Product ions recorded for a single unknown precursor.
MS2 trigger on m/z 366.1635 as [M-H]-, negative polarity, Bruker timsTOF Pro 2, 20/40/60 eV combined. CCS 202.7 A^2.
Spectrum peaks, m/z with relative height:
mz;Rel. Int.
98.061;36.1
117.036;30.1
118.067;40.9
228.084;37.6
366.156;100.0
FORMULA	C21H22FN3O2
SMILES	c1ccc(C(C(=O)Nc2ccc(F)cc2)N2CCN(C3CC3)C(=O)C2)cc1
